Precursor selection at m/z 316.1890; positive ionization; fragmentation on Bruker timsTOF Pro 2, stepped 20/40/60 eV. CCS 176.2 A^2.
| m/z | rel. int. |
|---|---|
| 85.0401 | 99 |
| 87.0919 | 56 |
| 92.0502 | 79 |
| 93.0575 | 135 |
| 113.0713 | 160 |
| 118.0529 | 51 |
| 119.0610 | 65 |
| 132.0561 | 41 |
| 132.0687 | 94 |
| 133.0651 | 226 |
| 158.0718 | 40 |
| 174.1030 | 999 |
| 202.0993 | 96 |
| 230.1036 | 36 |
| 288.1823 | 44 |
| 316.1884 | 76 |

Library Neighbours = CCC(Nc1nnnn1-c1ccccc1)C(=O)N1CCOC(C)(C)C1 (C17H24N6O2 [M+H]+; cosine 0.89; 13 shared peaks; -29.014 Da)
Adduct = [M+H]+
Neutral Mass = 315.1808
Formula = C15H21N7O
Fragments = 119.0610 C7H7N2+, 113.0713 C5H9N2O+, 93.0575 C6H7N+, 92.0502 C6H6N+, 85.0401 C3H5N2O+
Rdbe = 9
Smiles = CCC(Nc1nnnn1-c1ccccc1)C(=O)N1CCC(N)C1
